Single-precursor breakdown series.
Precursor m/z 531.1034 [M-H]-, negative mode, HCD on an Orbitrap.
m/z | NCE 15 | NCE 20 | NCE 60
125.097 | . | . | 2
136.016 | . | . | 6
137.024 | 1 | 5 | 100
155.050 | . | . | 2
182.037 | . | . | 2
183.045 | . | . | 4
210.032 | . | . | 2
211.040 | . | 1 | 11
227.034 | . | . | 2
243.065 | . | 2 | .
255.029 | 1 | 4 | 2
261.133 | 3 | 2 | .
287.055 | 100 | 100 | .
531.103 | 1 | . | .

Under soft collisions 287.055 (C15H11O6-) leads; under hard collisions 137.024 (C7H5O3-) leads.
Formula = C27H20N2O10
Class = Benzene and substituted derivatives / Diphenylethers
Smiles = COc1ccc(C(=O)OC2C=COC=C3C=C4C(=O)N(C)C(=O)C(=O)N4C32)cc1Oc1cc(C=O)ccc1O
Name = Dethiosecoemestrin
